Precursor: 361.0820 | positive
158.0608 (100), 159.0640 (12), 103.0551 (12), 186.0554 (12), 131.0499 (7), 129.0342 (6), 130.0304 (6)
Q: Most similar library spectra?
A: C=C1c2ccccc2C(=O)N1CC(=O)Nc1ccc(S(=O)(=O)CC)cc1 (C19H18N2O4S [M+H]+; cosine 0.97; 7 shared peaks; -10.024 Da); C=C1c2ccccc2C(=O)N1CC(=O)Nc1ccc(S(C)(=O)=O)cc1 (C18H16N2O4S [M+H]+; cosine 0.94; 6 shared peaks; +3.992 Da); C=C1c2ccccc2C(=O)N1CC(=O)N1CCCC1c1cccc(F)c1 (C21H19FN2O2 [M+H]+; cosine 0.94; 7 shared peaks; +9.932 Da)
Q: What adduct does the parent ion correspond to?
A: [M+H]+
Q: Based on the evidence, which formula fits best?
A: C18H14F2N2O2S
Q: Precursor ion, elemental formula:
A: C18H15F2N2O2S+
Q: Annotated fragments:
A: 186.0554 C11H8NO2+
Q: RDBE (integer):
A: 12
Q: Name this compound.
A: N-{4-[(difluoromethyl)sulfanyl]phenyl}-2-(1-methylidene-3-oxo-2,3-dihydro-1H-isoindol-2-yl)acetamide
Q: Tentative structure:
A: FC(F)Sc1ccc(NC(=O)CN2C(=C)c3ccccc3C2=O)cc1
Q: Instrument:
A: Bruker timsTOF Pro 2
Q: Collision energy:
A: stepped 20/40/60 eV
Q: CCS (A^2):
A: 178.5
